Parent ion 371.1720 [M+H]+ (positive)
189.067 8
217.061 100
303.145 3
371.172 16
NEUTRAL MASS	370.1641
FORMULA	C19H22N4O4
FRAGMENTS	303.145 C15H19N4O3+, 217.061 C11H9N2O3+, 189.067 C10H9N2O2+
SMILES	COc1ccc2c(=O)n(CC(=O)N3CCN(C(=O)C4CC4)CC3)cnc2c1
INSTRUMENT	Bruker timsTOF Pro 2
COLLISION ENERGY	20 eV
CCS	185.9
